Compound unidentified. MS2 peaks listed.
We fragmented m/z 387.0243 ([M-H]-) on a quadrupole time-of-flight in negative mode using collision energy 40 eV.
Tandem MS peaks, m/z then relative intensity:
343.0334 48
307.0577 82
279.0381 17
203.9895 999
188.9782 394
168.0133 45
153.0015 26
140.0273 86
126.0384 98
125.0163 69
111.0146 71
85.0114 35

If [M-H]- is correct, the neutral compound is 387.0243 + 1.0073 = 388.0316 Da.
Taking C15H17ClN2O4S2 from the 234 candidates at 10 ppm (-0.6 ppm error, RDBE 8).
Here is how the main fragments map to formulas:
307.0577 C14H15N2O2S2-, loss of CHClO2
203.9895 C7H7ClNO2S-, loss of C8H9NO2S
188.9782 C7H6ClO2S-, loss of C8H10N2O2S
126.0384 C6H8NS-, loss of C9H8ClNO4S
111.0146 C5H5NS-, loss of C10H11ClNO4S
Q: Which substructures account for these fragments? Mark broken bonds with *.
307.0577 *c1cc(S(=O)(=O)NCCc2sc(C)nc2C)cc(C)c1*
203.9895 *NS(=O)(=O)c1cc(*)c(Cl)c(C)c1
188.9782 *c1cc(S(*)(=O)=O)cc(C)c1Cl
126.0384 *Cc1sc(C)nc1C
Formula C15H17ClN2O4S2 - structure O=S(=O)(NCCc1sc(C)nc1C)c1cc(C)c(Cl)c(C(=O)O)c1.
